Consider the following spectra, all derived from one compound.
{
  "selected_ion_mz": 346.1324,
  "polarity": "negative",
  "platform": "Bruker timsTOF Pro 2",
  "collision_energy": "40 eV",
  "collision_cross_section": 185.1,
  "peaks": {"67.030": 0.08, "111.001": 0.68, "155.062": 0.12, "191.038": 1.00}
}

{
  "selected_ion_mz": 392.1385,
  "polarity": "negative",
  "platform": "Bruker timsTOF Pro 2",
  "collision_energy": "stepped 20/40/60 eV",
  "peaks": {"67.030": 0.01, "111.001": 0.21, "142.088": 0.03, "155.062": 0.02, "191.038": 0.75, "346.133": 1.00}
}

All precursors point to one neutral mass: 347.1397 from 346.1324 as [M-H]-, 347.1403 from 392.1385 as [M+HCOO]-.
- Neutral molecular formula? C18H22ClN3O2
- Product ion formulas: from the [M-H]- precursor, 191.038 C10H8ClN2-; 155.062 C10H7N2-; 111.001 C6H4Cl-; 67.030 C3H3N2-
- Can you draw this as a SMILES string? O=C(CCC1CCOC1)NCC(c1ccc(Cl)cc1)n1ccnc1
- Assigned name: N-[2-(4-chlorophenyl)-2-(1H-imidazol-1-yl)ethyl]-3-(oxolan-3-yl)propanamide
